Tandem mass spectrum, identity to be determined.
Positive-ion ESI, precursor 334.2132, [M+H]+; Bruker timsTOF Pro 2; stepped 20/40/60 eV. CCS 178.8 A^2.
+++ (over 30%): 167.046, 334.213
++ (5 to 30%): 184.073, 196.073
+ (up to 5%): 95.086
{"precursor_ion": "C18H28N3O3+", "fragments": "196.073 C8H10N3O3+, 184.073 C7H10N3O3+, 167.046 C7H7N2O3+, 95.086 C7H11+", "formula": "C18H27N3O3", "rdbe": "7", "groups": "amide, methoxy, pyrimidine", "smiles": "COc1ncnc(OC)c1C(=O)N1CC2(CCCCC2)C1C(C)C"}
